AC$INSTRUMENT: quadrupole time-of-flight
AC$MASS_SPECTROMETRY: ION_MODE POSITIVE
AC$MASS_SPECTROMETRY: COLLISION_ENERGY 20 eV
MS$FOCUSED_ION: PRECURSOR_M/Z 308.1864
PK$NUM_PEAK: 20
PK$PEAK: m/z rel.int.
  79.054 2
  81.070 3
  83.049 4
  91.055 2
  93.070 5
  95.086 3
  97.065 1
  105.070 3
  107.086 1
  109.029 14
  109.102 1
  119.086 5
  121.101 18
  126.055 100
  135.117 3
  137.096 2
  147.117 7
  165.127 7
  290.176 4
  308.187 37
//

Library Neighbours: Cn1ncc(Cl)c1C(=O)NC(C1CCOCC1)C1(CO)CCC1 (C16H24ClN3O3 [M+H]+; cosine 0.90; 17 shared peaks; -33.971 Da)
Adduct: [M+H]+
Candidate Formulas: C18H21N5 (-1.9 ppm), C17H25NO4 (+2.5 ppm), C15H27F2NOS (+3.2 ppm), C14H29NO4S (-8.5 ppm), C12H23F2N5O2 (-9.3 ppm); 15 CHNOPSFCl formulas within 10 ppm
Formula: C17H25NO4
Fragments: 290.176 C17H24NO3+, 165.127 C11H17O+, 147.117 C11H15+, 126.055 C6H8NO2+, 121.101 C9H13+, 119.086 C9H11+, 109.029 C6H5O2+, 93.070 C7H9+
Smiles: Cc1ccc(C(=O)NC(C2CCOCC2)C2(CO)CCC2)o1
Name: N-{[1-(hydroxymethyl)cyclobutyl](oxan-4-yl)methyl}-5-methylfuran-2-carboxamide
